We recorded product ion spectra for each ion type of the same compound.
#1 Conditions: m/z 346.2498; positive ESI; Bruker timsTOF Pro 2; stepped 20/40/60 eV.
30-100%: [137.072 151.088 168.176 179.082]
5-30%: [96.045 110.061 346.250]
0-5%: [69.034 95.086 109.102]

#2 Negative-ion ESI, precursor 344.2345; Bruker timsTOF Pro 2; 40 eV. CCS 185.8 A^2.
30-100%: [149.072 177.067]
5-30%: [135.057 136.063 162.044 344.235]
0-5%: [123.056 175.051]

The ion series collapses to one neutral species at 345.2425 from 346.2498 as [M+H]+; 345.2418 from 344.2345 as [M-H]-.
Identify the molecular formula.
C20H31N3O2
Product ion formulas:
from the [M-H]- precursor, 177.067 C9H9N2O2-, 162.044 C8H6N2O2-, 149.072 C8H9N2O-, 136.063 C7H8N2O-, 135.057 C7H7N2O-
Translate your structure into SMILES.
Cc1nc(C)c(CCC(=O)N2CCCC2CC2CCCCC2)c(=O)[nH]1
What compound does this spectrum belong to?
5-{3-[2-(cyclohexylmethyl)pyrrolidin-1-yl]-3-oxopropyl}-2,6-dimethyl-3,4-dihydropyrimidin-4-one
